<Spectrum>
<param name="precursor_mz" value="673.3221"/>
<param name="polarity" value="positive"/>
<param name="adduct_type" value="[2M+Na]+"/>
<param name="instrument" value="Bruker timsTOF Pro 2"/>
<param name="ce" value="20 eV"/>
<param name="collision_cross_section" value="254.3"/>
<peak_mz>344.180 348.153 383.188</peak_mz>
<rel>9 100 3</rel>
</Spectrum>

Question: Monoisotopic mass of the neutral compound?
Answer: 325.1651
Question: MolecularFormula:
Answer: C16H19N7O
Question: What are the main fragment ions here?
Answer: 348.153 C16H19N7NaO+
